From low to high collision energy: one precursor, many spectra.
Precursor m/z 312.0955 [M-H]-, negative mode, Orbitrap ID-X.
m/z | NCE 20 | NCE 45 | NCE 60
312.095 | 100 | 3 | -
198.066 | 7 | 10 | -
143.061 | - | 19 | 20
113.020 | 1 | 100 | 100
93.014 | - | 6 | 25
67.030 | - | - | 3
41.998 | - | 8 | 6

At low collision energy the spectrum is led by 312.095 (C17H12F2N3O-); at high energy, 113.020 (C6H3F2-) takes over.
1. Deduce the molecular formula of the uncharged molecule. C17H13F2N3O
2. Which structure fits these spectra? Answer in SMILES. c1cc(CNC(=O)c2ccc(F)c(F)c2)ccc1-n1ccnc1
3. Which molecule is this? 3,4-DIFLUORO-N-{[4-(1H-IMIDAZOL-1-YL)PHENYL]METHYL}BENZAMIDE
